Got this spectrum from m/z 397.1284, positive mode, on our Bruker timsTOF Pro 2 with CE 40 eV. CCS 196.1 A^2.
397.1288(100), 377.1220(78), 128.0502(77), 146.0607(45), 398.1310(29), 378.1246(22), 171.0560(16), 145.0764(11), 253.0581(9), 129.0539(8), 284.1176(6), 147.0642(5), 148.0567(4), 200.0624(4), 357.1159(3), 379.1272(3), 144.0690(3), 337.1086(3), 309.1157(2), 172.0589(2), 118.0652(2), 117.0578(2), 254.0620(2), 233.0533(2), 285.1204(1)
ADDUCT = [M+H]+
CANDIDATE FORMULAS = C9H18F5N8O2P (+0.2 ppm), C13H28ClF2N2O3PS (-0.9 ppm), C21H15F3N4O (+3.4 ppm); 171 CHNOPSFCl formulas within 10 ppm
FORMULA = C21H15F3N4O
FRAGMENTS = 377.1220 C21H15F2N4O+; 357.1159 C21H14FN4O+; 253.0581 C12H8F3N2O+; 171.0560 C10H7N2O+; 145.0764 C9H9N2+
RDBE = 15
SMILES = Cc1ccccc1-n1ncc(C(=O)Nc2ccc3ncccc3c2)c1C(F)(F)F
